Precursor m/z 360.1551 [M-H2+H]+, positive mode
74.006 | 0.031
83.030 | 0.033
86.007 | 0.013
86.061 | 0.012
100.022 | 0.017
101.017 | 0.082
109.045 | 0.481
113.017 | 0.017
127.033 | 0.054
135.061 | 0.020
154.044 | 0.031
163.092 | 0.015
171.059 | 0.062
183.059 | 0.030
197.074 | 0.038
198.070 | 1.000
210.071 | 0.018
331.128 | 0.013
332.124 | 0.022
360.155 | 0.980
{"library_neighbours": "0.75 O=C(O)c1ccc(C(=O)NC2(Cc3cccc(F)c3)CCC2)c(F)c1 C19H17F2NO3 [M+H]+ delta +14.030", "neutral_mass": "361.1624", "formula": "C19H24FN3OS", "fragments": "198.070 C8H12N3OS+, 171.059 C7H11N2OS+, 154.044 C6H8N3S+, 127.033 C5H7N2S+, 109.045 C7H6F+", "smiles": "Fc1cccc(CC2(NCc3cnc(N4CCOCC4)s3)CCC2)c1", "name": "1-[(3-fluorophenyl)methyl]-N-{[2-(morpholin-4-yl)-1,3-thiazol-5-yl]methyl}cyclobutan-1-amine", "instrument": "Bruker timsTOF Pro 2", "collision_energy": "20/40/60 eV combined", "ccs": "186.4"}
